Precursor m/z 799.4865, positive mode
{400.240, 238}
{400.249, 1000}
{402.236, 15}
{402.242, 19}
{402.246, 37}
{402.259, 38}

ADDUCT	[2M+H]+
NEUTRAL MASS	399.2383
FORMULA	C20H29N7O2
INSTRUMENT	Bruker timsTOF Pro 2
COLLISION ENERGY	20 eV
